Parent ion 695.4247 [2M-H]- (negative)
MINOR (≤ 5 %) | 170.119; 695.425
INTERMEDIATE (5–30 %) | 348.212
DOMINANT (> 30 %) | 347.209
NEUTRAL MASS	348.2161
FORMULA	C18H28N4O3
FRAGMENTS	347.209 C18H27N4O3-
RDBE	7
GROUPS	carboxylic acid, urea, pyrimidine
SMILES	CC(C)Cc1ncc(NC(=O)NC(C)C2CC(C(=O)O)C2(C)C)cn1
INSTRUMENT	Bruker timsTOF Pro 2
COLLISION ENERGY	20 eV
CCS	284.2
